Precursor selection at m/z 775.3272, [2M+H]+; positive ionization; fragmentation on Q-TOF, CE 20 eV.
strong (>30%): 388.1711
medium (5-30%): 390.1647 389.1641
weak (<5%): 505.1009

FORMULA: C20H25N3O3S
